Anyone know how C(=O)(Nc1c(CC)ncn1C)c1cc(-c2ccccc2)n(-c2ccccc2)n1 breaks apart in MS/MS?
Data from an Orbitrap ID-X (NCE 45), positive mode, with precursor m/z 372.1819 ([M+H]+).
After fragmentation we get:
m/z=109.076 intensity=8
m/z=152.081 intensity=100
m/z=194.096 intensity=17
m/z=221.107 intensity=86
m/z=247.086 intensity=53
m/z=265.097 intensity=89
m/z=372.181 intensity=10
